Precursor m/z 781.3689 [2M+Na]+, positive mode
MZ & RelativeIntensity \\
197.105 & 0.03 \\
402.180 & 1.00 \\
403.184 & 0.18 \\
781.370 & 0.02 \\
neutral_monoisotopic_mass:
379.1896
Which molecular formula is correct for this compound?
C22H25N3O3
Peak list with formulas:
402.180 C22H25N3NaO3+; 197.105 C11H14N2Na+
DBE:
12
Proposed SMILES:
c1cc2cc(CN(CC)C(=O)NC(C)c3ccc4c(c3)OCCO4)ccc2[nH]1
Instrument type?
Bruker timsTOF Pro 2
CE:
stepped 20/40/60 eV
Collision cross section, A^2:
267.3
